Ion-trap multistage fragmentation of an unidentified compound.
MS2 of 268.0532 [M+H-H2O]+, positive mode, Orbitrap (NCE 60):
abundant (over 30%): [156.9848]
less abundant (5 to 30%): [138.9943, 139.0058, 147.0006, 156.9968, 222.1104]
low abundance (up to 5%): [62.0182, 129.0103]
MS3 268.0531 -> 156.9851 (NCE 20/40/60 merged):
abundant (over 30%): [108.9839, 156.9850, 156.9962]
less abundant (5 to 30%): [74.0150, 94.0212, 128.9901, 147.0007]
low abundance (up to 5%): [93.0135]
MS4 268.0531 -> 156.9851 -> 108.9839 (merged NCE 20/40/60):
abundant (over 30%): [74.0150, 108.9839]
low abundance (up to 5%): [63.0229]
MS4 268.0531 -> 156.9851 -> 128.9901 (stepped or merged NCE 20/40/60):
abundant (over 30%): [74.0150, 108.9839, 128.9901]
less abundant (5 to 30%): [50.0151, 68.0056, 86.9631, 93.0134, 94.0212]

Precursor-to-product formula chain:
C13H12ClFNO2+ -(C6H9NO)-> C7H3ClFO+ -(CHFO)-> C6H2Cl+
C13H12ClFNO2+ -(C6H9NO)-> C7H3ClFO+ -(CO)-> C6H3ClF+
Top-ranked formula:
C13H13ClFNO3
Proposed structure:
O=C(O)C1CCCN(C(=O)c2c(F)cccc2Cl)C1
